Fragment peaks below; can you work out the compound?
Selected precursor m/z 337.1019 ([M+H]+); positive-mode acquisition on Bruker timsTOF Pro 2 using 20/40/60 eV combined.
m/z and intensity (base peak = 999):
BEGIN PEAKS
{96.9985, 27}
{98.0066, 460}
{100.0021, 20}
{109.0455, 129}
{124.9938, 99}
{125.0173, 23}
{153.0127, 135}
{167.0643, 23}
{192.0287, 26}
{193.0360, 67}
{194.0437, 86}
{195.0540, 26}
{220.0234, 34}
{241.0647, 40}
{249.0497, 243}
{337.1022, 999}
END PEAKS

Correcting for [M+H]+, the parent compound comes out at 337.1019 - 1.0073 = 336.0946 Da.
Of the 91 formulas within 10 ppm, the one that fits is C16H17FN2O3S (+0.7 ppm, RDBE 9).
Main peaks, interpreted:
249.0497 C12H10FN2OS+, loss of C4H8O2
241.0647 C10H13N2O3S+, loss of C6H5F
194.0437 C10H9FNS+, loss of C6H9NO3
193.0360 C10H8FNS+, loss of C6H10NO3
109.0455 C7H6F+, loss of C9H12N2O3S; fluorobenzyl
Substructure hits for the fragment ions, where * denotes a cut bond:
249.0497 *CNC(=O)c1cnc(Cc2ccc(F)cc2)s1
241.0647 *Cc1ncc(C(=O)NCC(C)(C)C(=O)O)s1
194.0437 *c1cnc(Cc2ccc(F)cc2)s1
193.0360 *c1cnc(Cc2ccc(F)cc2)s1
Taken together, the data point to 3-({2-[(4-fluorophenyl)methyl]-1,3-thiazol-5-yl}formamido)-2,2-dimethylpropanoic acid (C16H17FN2O3S; CC(C)(CNC(=O)c1cnc(Cc2ccc(F)cc2)s1)C(=O)O).
